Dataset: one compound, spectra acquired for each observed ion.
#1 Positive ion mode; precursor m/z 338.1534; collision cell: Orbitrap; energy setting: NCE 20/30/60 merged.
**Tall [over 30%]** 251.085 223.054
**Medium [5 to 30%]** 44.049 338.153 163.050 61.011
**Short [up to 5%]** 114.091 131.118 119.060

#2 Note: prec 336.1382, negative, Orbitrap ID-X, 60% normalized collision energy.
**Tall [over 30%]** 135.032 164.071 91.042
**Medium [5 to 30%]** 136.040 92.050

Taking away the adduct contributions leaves 337.1461 from 338.1534 as [M+H]+, 337.1455 from 336.1382 as [M-H]-.
Q: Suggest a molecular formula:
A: C16H23N3O3S
Q: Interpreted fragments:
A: from the [M+H]+ precursor, 251.085 C12H15N2O2S+; 223.054 C10H11N2O2S+; 44.049 C2H6N+
Q: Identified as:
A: ethyl 4-({[2-(morpholin-4-yl)ethyl]carbamothioyl}amino)benzoate
Q: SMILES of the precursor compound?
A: CCOC(=O)c1ccc(NC(=S)NCCN2CCOCC2)cc1
